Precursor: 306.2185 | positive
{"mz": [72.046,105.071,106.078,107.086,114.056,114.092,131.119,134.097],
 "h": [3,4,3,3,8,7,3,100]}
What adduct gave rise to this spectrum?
[M+H]+
Formulas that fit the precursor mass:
C15H32NO3P (-2.5 ppm), C17H27N3O2 (+2.9 ppm), C12H28ClN7 (+5.7 ppm); 9 CHNOPSFCl formulas within 10 ppm
Determine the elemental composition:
C17H27N3O2
Precursor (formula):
C17H28N3O2+
Count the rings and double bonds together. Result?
6
What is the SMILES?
Cc1cc(C)cc(NCCC(=O)NCCC(=O)NC(C)C)c1
Compound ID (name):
3-[(3,5-dimethylphenyl)amino]-N-{2-[(propan-2-yl)carbamoyl]ethyl}propanamide
Instrument:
Bruker timsTOF Pro 2
Collision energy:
40 eV
CCS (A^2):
179.7
